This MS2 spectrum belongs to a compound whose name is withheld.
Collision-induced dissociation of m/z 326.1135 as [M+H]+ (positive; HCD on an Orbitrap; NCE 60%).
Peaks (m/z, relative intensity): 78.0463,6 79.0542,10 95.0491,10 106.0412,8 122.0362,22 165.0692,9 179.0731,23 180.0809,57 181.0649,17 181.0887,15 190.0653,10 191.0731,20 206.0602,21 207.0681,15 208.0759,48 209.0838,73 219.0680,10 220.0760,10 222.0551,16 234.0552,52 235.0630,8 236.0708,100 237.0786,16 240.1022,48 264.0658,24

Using [M+H]+, the arithmetic 326.1135 - 1.0073 gives 325.1062 Da for M.
5 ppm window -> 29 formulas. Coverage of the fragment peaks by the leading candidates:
C17H15N3O4 -0.1 ppm, 99%
C12H16ClN7O2 +2.5 ppm, 70%
C11H16N7O3P +3.1 ppm, 95%
C10H12FN9O3 +4.6 ppm, 95%
Result: C17H15N3O4 explains the most MS/MS signal at -0.1 ppm, RDBE 12.
So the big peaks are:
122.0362 C7H6O2+, loss of C10H10N3O2
106.0412 C7H6O+, loss of C10H10N3O3
95.0491 C6H7O+, loss of C11H9N3O3
79.0542 C6H7+, loss of C11H9N3O4
78.0463 C6H6+, loss of C11H10N3O4
Thus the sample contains 1-(3,4-dimethoxyphenyl)-5-phenyl-1H-1,2,3-triazole-4-carboxylic acid (C17H15N3O4), drawn as COc1ccc(-n2nnc(C(=O)O)c2-c2ccccc2)cc1OC.
